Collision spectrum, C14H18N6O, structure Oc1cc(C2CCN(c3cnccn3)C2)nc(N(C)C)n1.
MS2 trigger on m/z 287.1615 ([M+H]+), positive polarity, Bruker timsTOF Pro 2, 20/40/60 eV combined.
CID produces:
S > 30 %:
180.1135 287.1617
M 5–30 %:
71.0608 108.0560 110.0606 122.0603 192.1135 200.0821
CCS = 164.7
